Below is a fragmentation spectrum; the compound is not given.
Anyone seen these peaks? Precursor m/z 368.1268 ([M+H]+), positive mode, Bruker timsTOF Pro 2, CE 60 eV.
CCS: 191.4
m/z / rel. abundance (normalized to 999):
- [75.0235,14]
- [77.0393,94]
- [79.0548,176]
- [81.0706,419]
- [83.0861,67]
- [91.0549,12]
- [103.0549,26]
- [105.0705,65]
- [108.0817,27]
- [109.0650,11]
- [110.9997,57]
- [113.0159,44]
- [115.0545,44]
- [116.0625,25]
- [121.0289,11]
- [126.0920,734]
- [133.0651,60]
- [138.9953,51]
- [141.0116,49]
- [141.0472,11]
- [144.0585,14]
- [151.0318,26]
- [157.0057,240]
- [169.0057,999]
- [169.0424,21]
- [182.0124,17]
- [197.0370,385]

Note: [M+H]+ assumed; M = 368.1268 - 1.0073 = 367.1195 Da.
Mass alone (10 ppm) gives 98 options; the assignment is C18H22ClNO5, error +2.4 ppm, RDBE 8.
Assigned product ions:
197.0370 C10H10ClO2+, loss of C8H13NO3
169.0057 C8H6ClO2+, loss of C10H17NO3
157.0057 C7H6ClO2+, loss of C11H17NO3
126.0920 C7H12NO+, loss of C11H11ClO4
81.0706 C6H9+, loss of C12H14ClNO5
79.0548 C6H7+, loss of C12H16ClNO5
77.0393 C6H5+, loss of C12H18ClNO5; phenyl
Structural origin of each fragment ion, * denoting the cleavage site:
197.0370 *Cc1cc(Cl)c2c(c1)OCCCO2
81.0706 *C1CCC(*)CC1
79.0548 *C1CCC(*)CC1
The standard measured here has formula C18H22ClNO5 and structure O=C(Cc1cc(Cl)c2c(c1)OCCCO2)NC1CCC(C(=O)O)CC1.
